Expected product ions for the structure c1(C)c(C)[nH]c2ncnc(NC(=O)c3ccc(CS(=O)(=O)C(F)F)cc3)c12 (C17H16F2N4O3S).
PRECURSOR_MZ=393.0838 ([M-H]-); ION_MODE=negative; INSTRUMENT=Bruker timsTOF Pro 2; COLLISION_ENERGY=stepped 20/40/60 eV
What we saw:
63.9635/11.1;
114.9670/100.0;
160.0754/15.5;
161.0833/7.1;
187.0619/10.2;
278.1173/26.8;
279.1258/67.2;
393.0847/87.6
